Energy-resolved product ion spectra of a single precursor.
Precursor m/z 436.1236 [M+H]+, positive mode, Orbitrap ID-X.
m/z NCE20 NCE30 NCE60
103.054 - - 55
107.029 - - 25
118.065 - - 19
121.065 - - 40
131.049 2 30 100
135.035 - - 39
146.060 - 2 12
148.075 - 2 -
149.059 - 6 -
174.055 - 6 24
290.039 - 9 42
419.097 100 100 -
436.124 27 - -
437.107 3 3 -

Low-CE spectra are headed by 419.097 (C22H16FN4O2S+); high-CE spectra are headed by 131.049 (C9H7O+).
fragments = 419.097 C22H16FN4O2S+, 174.055 C10H8NO2+, 146.060 C9H8NO+, 131.049 C9H7O+, 121.065 C8H9O+, 118.065 C8H8N+, 103.054 C8H7+
formula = C22H18FN5O2S
smiles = NC(=O)c1cccc(CCNC(=O)c2nc(-c3cccs3)n(-c3cccc(F)c3)n2)c1
